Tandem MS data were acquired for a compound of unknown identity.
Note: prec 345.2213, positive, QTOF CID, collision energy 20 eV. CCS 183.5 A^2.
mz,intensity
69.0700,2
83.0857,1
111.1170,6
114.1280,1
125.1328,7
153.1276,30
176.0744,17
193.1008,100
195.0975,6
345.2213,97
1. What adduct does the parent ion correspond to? [M+H]+
2. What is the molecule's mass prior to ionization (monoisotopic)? 344.2134
3. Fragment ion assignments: 193.1008 C7H17N2O2S+, 176.0744 C7H14NO2S+, 153.1276 C10H17O+, 125.1328 C9H17+, 111.1170 C8H15+
4. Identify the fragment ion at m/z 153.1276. C10H17O+
5. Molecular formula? C17H32N2O3S
6. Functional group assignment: amide, sulfonamide, piperidine
7. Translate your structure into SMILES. CC1(C)CCCCC1CC(=O)NCC1CCN(S(C)(=O)=O)CC1
8. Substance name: 2-(2,2-dimethylcyclohexyl)-N-[(1-methanesulfonylpiperidin-4-yl)methyl]acetamide
